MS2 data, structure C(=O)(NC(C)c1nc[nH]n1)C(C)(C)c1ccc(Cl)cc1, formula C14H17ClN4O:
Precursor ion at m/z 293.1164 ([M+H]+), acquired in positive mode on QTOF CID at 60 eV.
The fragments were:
**Abundant** 125.016 [C7H6Cl+]
**Less abundant** 89.039 96.056 [C4H6N3+]
**Low abundance** 99.000 153.047 [C9H10Cl+]
Ion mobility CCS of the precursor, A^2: 170.6
